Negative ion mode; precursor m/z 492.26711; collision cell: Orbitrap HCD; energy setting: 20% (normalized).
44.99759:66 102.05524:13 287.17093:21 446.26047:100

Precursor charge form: [M+HCOO]-
Theoretical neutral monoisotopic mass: 447.2693
Candidate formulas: C19H37N5O7 (-0.9 ppm), C18H32F3N9O (+1.6 ppm), C16H37F3N7O2P (-2.1 ppm), C21H31F2N9 (+4.2 ppm); 39 CHNOPSFCl formulas within 5 ppm
Candidate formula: C19H37N5O7
Ontology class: Carbohydrates and carbohydrate conjugates
Structural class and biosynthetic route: Carbohydrates / Polyols / Amino cyclitols
What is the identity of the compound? sisomicin
Inferred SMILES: CNC1C(O)C(OC2C(N)CC(N)C(OC3OC(CN)=CCC3N)C2O)OCC1(C)O
Which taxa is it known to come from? Micromonospora inyonensis
